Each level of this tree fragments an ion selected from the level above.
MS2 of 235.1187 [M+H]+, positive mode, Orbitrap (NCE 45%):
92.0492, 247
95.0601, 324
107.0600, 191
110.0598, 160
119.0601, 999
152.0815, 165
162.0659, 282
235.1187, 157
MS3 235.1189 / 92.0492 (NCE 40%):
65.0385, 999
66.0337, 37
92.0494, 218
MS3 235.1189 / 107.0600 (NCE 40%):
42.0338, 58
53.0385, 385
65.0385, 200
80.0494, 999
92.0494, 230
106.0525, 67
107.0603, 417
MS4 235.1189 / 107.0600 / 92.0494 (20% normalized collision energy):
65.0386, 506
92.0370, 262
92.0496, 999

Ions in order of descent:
C11H15N4O2+, minus C5H8N2O2 gives C6H7N2+, minus HN gives C6H6N+
- So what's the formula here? C11H14N4O2
- Translate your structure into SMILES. CCc1nccn1-c1c(C(=O)O)c(C)nn1C
